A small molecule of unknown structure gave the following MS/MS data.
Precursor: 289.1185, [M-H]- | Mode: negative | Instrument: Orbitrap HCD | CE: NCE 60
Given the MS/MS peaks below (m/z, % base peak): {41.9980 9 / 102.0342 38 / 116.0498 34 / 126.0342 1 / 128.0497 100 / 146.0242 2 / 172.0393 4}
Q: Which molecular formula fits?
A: C15H18N2O4
Q: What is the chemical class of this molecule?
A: Organic acids and derivatives > Carboxylic acids and derivatives
Q: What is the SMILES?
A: CC(C)(C)OC(=O)NC(Cc1ccc(C#N)cc1)C(=O)O
